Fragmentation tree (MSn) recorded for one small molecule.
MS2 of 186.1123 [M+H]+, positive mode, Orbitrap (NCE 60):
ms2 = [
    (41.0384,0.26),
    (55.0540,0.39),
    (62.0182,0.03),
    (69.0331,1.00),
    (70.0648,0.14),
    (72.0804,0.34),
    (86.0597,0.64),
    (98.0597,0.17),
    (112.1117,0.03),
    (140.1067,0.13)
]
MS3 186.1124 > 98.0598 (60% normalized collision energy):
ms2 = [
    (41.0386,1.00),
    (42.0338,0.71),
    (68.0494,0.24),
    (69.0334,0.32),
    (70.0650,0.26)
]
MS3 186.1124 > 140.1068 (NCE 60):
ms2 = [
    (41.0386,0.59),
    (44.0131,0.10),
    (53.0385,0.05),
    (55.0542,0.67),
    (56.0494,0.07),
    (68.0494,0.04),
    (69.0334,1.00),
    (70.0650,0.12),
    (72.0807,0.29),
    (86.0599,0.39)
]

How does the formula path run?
C9H16NO3+ -(C4H8O2)-> C5H8NO+
C9H16NO3+ -(CH2O2)-> C8H14NO+
1. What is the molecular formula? C9H15NO3
2. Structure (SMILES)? CC(C)C(C(=O)O)N1CCCC1=O
